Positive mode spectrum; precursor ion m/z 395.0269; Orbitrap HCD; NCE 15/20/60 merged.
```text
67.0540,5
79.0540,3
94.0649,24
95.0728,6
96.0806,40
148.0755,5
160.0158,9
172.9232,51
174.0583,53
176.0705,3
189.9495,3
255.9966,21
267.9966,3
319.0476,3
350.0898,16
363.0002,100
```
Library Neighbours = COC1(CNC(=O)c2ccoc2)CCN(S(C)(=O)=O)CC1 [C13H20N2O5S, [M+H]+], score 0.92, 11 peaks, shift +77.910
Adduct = [M+H]+
Formula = C13H19BrN2O5S
Smiles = COC1(CNC(=O)c2ccc(Br)o2)CCN(S(C)(=O)=O)CC1
